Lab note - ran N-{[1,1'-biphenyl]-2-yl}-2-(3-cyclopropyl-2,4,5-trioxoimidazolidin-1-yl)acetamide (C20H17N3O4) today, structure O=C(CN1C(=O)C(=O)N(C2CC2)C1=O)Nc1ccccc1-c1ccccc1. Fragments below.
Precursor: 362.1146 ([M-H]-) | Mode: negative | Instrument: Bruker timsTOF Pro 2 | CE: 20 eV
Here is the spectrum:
139.051 ... 70 | 153.031 ... 89 | 167.046 ... 628 | 193.025 ... 61 | 251.083 ... 1000 | 362.115 ... 238
Ion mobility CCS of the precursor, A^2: 178.3
